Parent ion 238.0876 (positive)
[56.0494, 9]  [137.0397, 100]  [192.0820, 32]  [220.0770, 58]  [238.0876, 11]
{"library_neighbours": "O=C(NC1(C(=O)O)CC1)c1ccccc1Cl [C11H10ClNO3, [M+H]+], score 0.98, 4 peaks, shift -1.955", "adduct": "[M+H]+", "candidate_formulas": "C12H12FNO3 (+0.9 ppm), C10H14F3NS (+1.8 ppm), C8H11N7S (+2.8 ppm), C9H13F2NO4 (-4.0 ppm); 7 CHNOPSFCl formulas within 5 ppm", "formula": "C12H12FNO3", "neutral_losses": "H2O (water) to 220.0770; CH2O2 (formic acid (or H2O + CO)) to 192.0820", "smiles": "Cc1ccc(F)c(C(=O)NC2(C(=O)O)CC2)c1", "instrument": "Orbitrap ID-X", "collision_energy": "NCE 15"}
